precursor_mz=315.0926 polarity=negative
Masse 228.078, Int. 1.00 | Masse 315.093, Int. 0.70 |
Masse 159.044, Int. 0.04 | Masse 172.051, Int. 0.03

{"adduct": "[M-H]-", "candidate_formulas": "C15H16N4O2S (+1.5 ppm), C10H17ClN8S (+4.2 ppm), C14H21Cl2F3 (+8.3 ppm), C12H18Cl2N6 (+9.1 ppm); 60 CHNOPSFCl formulas within 10 ppm", "formula": "C15H16N4O2S", "fragments": "159.044 C10H7O2-", "name": "N-(5-ethyl-1,3,4-thiadiazol-2-yl)-3-(2-oxopyrrolidin-1-yl)benzamide", "smiles": "CCc1nnc(NC(=O)c2cccc(N3CCCC3=O)c2)s1", "instrument": "Bruker timsTOF Pro 2", "collision_energy": "stepped 20/40/60 eV", "ccs": "183.1"}
